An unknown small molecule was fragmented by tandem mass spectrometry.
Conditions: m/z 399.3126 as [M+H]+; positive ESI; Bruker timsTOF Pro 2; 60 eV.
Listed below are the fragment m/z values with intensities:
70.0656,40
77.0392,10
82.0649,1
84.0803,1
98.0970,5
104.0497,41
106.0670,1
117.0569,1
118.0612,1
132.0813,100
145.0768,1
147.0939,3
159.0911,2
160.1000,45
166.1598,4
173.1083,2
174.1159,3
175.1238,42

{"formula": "C24H38N4O", "smiles": "O=C(CCN1CCN(c2ccccc2)CC1)NC1CCN(CC2CCCC2)CC1"}
